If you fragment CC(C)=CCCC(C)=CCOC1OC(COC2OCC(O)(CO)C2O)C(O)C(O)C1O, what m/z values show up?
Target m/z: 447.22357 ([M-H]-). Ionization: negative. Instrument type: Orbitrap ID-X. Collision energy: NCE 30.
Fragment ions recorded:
LARGE [> 30 %]	59.01345 [C2H3O2-] / 71.01344 [C3H3O2-] / 89.02404 [C3H5O3-] / 101.02406 [C4H5O3-] / 136.01622 [C7H4O3-] / 137.02400 [C7H5O3-] / 149.04517 [C5H9O5-]
MEDIUM [5–30 %]	73.02908 [C3H5O2-] / 92.02645 [C6H4O-] / 93.03405 [C6H5O-] / 99.00845 [C4H3O3-] / 108.02135 [C6H4O2-] / 109.02918 [C6H5O2-] / 113.02409 [C5H5O3-] / 119.03468 [C4H7O4-] / 120.02138 [C7H4O2-] / 131.03456 [C5H7O4-] / 161.04494 [C6H9O5-] / 191.05541 [C7H11O6-]
